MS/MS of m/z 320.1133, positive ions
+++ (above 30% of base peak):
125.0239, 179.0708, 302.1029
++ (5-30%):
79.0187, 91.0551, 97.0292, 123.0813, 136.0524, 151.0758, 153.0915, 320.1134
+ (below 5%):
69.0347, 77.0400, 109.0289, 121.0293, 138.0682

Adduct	[M+H]+
Candidate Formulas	C16H17NO6 (+1.4 ppm), C13H18FNO7 (-2.2 ppm), C14H22FNO2S2 (-4.9 ppm); 55 CHNOPSFCl formulas within 10 ppm
Formula	C16H17NO6
Fragments	302.1029 C16H16NO5+, 179.0708 C10H11O3+, 153.0915 C9H13O2+, 151.0758 C9H11O2+, 125.0239 C6H5O3+, 97.0292 C5H5O2+, 91.0551 C7H7+, 79.0187 C5H3O+
Neutral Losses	H2O (water) to 302.1029
Groups	carboxylic acid, amide, methoxy, benzene ring, furan
Smiles	COc1cc(C(=O)NCc2ccc(C(=O)O)o2)cc(OC)c1C
Name	5-{[(3,5-dimethoxy-4-methylphenyl)formamido]methyl}furan-2-carboxylic acid
Instrument	Bruker timsTOF Pro 2
Collision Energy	stepped 20/40/60 eV
Ccs	177.7
